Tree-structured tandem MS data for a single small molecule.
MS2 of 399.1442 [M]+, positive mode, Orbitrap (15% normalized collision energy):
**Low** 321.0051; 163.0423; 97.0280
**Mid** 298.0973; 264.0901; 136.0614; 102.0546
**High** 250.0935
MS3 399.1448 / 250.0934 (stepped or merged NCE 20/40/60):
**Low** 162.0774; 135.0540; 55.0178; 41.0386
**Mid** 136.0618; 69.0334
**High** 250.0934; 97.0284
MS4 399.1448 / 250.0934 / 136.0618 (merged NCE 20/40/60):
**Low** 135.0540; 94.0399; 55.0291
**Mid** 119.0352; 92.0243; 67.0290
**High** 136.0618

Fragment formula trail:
C15H23N6O5S+, minus C5H11NO2S gives C10H12N5O3+, minus C5H6O3 gives C5H6N5+
Composition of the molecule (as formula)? C15H23N6O5S+
Q: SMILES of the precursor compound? C[S+](CCC(N)C(=O)O)CC1OC(n2cnc3c(N)ncnc32)C(O)C1O
What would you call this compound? S-adenosyl-L-methionine
From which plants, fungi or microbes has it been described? Homo sapiens, Arabidopsis thaliana
